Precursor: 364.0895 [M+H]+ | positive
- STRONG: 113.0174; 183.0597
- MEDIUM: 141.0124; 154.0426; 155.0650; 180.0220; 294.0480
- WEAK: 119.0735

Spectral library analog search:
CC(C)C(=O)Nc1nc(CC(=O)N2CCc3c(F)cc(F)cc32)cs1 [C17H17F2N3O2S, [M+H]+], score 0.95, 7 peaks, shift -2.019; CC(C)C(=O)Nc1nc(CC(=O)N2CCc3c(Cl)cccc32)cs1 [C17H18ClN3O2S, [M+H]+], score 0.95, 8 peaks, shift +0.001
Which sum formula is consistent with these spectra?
C17H18ClN3O2S
Can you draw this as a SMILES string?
CC(C)C(=O)Nc1nc(CC(=O)N2CCc3ccc(Cl)cc32)cs1
So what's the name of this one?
N-{4-[2-(6-chloro-2,3-dihydro-1H-indol-1-yl)-2-oxoethyl]-1,3-thiazol-2-yl}-2-methylpropanamide
MS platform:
Bruker timsTOF Pro 2
Collision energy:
40 eV
Collision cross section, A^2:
191.3
